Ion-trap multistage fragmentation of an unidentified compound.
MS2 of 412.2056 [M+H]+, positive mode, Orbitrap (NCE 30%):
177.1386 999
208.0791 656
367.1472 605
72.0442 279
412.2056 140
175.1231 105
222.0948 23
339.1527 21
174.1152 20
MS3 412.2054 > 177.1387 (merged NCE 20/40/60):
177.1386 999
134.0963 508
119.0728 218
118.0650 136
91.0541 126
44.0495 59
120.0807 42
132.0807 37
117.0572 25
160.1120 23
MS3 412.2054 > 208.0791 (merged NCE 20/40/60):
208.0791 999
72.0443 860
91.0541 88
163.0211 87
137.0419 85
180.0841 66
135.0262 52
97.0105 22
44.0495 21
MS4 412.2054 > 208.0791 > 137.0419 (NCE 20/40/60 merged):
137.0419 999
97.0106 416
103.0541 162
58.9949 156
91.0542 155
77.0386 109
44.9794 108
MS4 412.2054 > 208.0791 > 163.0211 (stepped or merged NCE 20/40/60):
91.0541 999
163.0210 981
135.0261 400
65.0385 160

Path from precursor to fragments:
C23H30N3O2S+ -(C12H13NO2S)-> C11H17N2+
C23H30N3O2S+ -(C12H16N2O)-> C11H14NOS+ -(C3H5NO)-> C8H9S+
C23H30N3O2S+ -(C12H16N2O)-> C11H14NOS+ -(C2H7N)-> C9H7OS+
Question: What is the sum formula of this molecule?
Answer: C23H29N3O2S
Question: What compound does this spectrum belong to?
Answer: N,N-DIMETHYL-5-[4-(3-METHYLPHENYL)PIPERAZINE-1-CARBONYL]-4,5,6,7-TETRAHYDRO-1-BENZOTHIOPHENE-2-CARBOXAMIDE
Question: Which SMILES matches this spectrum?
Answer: Cc1cccc(N2CCN(C(=O)C3CCc4sc(C(=O)N(C)C)cc4C3)CC2)c1
